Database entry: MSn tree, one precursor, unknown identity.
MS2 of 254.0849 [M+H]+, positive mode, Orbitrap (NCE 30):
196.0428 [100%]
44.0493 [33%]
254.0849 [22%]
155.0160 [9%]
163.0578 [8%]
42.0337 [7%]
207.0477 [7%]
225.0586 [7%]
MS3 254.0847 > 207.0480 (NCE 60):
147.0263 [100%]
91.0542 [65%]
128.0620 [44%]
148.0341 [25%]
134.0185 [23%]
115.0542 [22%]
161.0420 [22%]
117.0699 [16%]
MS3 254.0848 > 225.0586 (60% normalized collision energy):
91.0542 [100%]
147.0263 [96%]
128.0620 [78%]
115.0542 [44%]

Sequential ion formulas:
C12H16NO3S+ -(CH5NO)-> C11H11O2S+
C12H16NO3S+ -(CH3N)-> C11H13O3S+
Formula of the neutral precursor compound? C12H15NO3S
Which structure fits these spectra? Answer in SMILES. O=C(O)c1cc2c(s1)CCOC21CCNCC1
Which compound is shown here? 6',7'-dihydrospiro[piperidine-4,4'-thieno[3,2-c]pyran]-2'-carboxylic acid
